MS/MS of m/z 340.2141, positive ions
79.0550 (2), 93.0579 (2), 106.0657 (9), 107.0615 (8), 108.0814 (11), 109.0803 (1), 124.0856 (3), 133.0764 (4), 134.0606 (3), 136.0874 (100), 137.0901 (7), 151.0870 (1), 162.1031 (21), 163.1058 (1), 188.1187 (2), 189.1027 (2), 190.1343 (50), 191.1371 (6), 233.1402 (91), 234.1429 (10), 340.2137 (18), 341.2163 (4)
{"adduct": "[M+H]+", "formula": "C19H25N5O", "smiles": "CCc1cccc(C(=O)NC2CCN(c3cc(C)nc(C)n3)CC2)n1", "instrument": "Bruker timsTOF Pro 2", "collision_energy": "40 eV", "ccs": "195.2"}
